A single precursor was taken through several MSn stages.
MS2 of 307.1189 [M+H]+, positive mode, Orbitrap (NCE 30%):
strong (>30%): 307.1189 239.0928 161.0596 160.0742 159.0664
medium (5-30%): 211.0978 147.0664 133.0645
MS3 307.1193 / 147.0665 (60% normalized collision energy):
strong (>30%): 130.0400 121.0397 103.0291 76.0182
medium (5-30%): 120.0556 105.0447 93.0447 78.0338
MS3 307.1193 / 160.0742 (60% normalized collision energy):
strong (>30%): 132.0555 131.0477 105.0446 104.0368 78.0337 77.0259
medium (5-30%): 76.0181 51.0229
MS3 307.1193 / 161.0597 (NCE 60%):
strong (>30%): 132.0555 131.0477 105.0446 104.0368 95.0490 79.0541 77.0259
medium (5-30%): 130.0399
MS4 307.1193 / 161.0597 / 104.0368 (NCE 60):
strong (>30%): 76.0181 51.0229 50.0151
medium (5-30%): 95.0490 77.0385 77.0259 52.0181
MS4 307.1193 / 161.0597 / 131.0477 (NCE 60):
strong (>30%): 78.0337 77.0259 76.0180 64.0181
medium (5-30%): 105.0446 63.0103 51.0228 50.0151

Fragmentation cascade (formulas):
C17H15N4O2+, minus C10H8O2 gives C7H7N4+
C17H15N4O2+, minus C9H7O2 gives C8H8N4+
C17H15N4O2+, minus C7H6N4 gives C10H9O2+
Q: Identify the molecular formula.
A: C17H14N4O2
Q: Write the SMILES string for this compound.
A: c1ccoc1C(CNc1ncnc2cnccc12)c1ccco1
